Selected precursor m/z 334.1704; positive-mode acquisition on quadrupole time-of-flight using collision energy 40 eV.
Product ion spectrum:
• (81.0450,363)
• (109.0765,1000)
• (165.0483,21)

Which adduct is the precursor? [M+H]+
Which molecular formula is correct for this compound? C16H23N5OS
Which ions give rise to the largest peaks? 109.0765 C6H9N2+, 81.0450 C4H5N2+
Loss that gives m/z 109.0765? C10H15N3OS
Which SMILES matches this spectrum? CCn1cc(CN2CCC(NC(C)=O)(c3nc(C)cs3)C2)cn1
